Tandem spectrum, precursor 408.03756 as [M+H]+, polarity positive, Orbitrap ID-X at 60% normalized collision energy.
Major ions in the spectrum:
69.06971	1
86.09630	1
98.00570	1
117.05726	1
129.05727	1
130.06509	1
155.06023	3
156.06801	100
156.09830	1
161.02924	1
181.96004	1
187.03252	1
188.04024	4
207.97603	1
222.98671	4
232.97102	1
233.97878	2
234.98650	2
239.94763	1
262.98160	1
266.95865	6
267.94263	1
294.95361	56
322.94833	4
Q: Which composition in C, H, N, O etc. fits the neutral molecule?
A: C17H18BrN3O2S
Q: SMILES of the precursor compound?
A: O=C(CSc1nccn(-c2ccc(Br)cc2)c1=O)NC1CCCC1
